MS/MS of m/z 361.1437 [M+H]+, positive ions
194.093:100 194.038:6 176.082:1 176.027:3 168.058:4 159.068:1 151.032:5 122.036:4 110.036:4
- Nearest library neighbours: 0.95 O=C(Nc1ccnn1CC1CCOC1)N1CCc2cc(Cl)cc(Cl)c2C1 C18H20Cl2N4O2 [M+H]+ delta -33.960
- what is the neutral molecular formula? C18H21ClN4O2
- Proposed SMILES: O=C(Nc1ccnn1CC1CCOC1)N1CCc2c(Cl)cccc2C1
- MS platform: Bruker timsTOF Pro 2
- Energy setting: 40 eV
- Collision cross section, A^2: 187.3
